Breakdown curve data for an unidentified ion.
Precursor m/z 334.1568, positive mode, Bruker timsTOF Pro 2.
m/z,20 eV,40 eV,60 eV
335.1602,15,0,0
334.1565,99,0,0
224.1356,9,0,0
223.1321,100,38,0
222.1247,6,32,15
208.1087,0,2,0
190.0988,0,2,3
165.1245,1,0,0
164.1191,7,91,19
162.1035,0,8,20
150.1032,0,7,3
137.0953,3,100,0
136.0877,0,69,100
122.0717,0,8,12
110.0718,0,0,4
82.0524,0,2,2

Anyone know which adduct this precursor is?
[M+H]+
Dominant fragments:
122.0717 C6H8N3+
Empirical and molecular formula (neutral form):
C17H20FN3O3
Compound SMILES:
C1(C(=O)OC)CCc2nnc(C(C)Oc3ccccc3F)n2CC1
